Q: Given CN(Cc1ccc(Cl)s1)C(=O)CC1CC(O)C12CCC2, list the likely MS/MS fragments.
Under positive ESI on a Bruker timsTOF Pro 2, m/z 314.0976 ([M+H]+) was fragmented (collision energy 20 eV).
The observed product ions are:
#m/z	Relative [%]	Annotation
130.9722	100	C5H4ClS+
135.0809	2	C9H11O+
178.1229	5	C11H16NO+
296.0866	12	C15H19ClNOS+
314.0972	5	C15H21ClNO2S+
